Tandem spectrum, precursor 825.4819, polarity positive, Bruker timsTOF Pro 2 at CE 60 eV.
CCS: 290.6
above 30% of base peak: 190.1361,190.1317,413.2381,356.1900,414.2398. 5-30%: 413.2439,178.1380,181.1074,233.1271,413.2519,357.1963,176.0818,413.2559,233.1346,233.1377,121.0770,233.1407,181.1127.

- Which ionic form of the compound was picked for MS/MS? [2M+H]+
- Write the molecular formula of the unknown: C22H29FN6O
- Molecular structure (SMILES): CN1CCN(c2ccc(CNC(=O)N3CCN(c4ccccc4F)CC3)cn2)CC1
- Name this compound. 4-(2-fluorophenyl)-N-{[6-(4-methylpiperazin-1-yl)pyridin-3-yl]methyl}piperazine-1-carboxamide
